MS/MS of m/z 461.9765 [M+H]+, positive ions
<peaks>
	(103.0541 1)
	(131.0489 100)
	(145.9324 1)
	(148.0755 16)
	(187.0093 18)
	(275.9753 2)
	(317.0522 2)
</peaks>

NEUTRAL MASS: 460.9690
FORMULA: C18H15Cl4N3OS
PRECURSOR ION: C18H16Cl4N3OS+
FRAGMENTS: 187.0093 C7H8ClN2S+; 148.0755 C9H10NO+; 131.0489 C9H7O+
SMILES: O=C(C=Cc1ccccc1)NC(NC(=S)Nc1ccc(Cl)cc1)C(Cl)(Cl)Cl
INSTRUMENT: Orbitrap ID-X
COLLISION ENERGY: NCE 20
